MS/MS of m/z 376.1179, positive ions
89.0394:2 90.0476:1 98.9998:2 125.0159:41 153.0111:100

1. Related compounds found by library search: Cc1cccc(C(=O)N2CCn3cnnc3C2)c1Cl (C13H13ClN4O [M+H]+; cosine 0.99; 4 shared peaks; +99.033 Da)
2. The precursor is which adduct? [M+H]+
3. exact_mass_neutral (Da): 375.1098
4. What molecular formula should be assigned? C17H18ClN5O3
5. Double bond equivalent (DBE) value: 11
6. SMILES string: Cc1ccc(Cl)cc1C(=O)N1CCC(NC(=O)c2cc(C(N)=O)[nH]n2)C1
7. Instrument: Bruker timsTOF Pro 2
8. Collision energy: 40 eV
9. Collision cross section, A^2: 190.6
